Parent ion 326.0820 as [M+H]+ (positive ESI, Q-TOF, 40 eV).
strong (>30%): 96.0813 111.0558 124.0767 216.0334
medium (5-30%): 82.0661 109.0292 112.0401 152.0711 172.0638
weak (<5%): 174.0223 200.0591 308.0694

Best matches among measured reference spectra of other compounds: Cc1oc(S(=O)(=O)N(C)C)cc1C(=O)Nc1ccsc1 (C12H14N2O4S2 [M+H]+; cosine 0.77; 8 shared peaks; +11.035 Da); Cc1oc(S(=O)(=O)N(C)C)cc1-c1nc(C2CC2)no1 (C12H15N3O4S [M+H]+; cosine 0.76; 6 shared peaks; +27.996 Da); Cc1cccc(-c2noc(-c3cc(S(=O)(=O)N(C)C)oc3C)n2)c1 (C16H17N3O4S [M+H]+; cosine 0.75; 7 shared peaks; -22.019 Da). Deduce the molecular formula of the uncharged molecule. C13H15N3O5S. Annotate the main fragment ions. 308.0694 C13H14N3O4S+, 216.0334 C8H10NO4S+, 174.0223 C6H8NO3S+, 111.0558 C5H7N2O+, 109.0292 C6H5O2+, 82.0661 C5H8N+. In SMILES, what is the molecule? Oc1cnccc1NC(=O)c1cc(S(=O)(=O)N(C)C)oc1C.
